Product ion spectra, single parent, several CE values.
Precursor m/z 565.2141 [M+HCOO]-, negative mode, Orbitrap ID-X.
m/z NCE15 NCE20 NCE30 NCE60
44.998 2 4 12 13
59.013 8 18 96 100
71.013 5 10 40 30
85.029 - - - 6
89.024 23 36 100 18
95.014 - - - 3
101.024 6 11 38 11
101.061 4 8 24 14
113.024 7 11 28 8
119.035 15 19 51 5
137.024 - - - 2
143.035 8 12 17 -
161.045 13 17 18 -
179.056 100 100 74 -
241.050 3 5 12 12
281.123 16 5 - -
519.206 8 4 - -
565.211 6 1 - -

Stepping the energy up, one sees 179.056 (C6H11O6-) lose its lead to 59.013 (C2H3O2-).
Fragments: 179.056 C6H11O6-, 161.045 C6H9O5-, 143.035 C6H7O4-, 119.035 C4H7O4-, 113.024 C5H5O3-, 101.061 C5H9O2-, 101.024 C4H5O3-, 89.024 C3H5O3-
Formula: C23H36O13
Class: Prenol lipids / Terpene glycosides
Np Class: Terpenoids; Monoterpenoids; Iridoids monoterpenoids
Smiles: CC(=O)OCC1(O)C(O)CC2C(COC3OC(CO)C(O)C(O)C3O)=COC(OC(=O)CC(C)C)C21
